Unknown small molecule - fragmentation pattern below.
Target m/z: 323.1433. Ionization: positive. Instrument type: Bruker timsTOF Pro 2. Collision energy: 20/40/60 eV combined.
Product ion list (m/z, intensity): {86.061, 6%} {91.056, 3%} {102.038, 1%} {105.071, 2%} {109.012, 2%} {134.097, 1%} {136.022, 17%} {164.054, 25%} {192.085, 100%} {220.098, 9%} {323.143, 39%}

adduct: [M+H]+
formula: C16H22N2O3S
smiles: CCNC(=O)COC(=O)C(c1ccccc1)N1CCSCC1
name: (ethylcarbamoyl)methyl 2-phenyl-2-(thiomorpholin-4-yl)acetate
